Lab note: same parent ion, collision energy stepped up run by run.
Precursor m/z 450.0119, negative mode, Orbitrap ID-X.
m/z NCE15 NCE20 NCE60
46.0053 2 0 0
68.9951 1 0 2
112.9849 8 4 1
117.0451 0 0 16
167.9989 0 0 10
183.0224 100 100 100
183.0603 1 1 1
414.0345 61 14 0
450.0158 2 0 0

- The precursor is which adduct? [M+Cl]-
- Which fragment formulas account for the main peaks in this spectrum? 414.0345 C16H17ClN3O4S2-, 117.0451 C7H5N2-
- What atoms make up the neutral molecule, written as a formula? C16H18ClN3O4S2
- Please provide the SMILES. CN1c2ccccc2N(CCNS(=O)(=O)Cc2ccc(Cl)cc2)S1(=O)=O
